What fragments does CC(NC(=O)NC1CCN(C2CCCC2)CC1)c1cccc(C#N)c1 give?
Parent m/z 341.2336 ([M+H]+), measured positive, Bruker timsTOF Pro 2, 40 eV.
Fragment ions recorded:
> 30 % | 84.081 152.144
5–30 % | 101.108 127.087 130.066 169.170 195.150
≤ 5 % | 69.070 82.065 98.097 150.127 256.145 341.234
CCS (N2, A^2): 183.0
